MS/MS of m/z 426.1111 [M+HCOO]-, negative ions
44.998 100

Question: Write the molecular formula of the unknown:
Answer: C17H21Cl2N5O
Question: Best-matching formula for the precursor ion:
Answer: C18H22Cl2N5O3-
Question: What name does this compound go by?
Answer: N-({1-[2-(2,5-dichlorophenyl)ethyl]-1H-1,2,3-triazol-4-yl}methyl)piperidine-4-carboxamide
Question: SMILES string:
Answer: N(Cc1cn(CCc2cc(Cl)ccc2Cl)nn1)C(=O)C1CCNCC1
Question: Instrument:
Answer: Orbitrap ID-X
Question: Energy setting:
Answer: 20% (normalized)
